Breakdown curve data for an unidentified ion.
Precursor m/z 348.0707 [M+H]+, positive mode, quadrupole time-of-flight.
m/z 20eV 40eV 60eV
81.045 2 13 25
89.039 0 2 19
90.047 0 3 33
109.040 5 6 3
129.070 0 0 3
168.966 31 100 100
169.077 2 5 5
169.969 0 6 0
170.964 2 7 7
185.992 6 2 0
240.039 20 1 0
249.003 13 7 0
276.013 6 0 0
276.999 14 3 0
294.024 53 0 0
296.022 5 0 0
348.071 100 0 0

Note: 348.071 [C16H19BrN3O+] is the top peak at low CE, replaced by 168.966 [C7H6Br+] once the energy is high.
Fragment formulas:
294.024 C12H13BrN3O+, 276.999 C12H10BrN2O+, 240.039 C11H15BrN+, 168.966 C7H6Br+, 90.047 C7H6+, 89.039 C7H5+, 81.045 C4H5N2+
Give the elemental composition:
C16H18BrN3O
Best-matching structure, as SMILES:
O=C(Cc1ccn[nH]1)N(Cc1cccc(Br)c1)CC1CC1
